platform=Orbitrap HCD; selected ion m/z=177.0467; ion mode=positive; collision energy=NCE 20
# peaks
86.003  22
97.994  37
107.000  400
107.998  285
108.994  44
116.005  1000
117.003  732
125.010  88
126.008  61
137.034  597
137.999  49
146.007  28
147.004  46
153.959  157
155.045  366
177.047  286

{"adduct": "[M+H]+", "formula": "C6H6F2N2O2"}
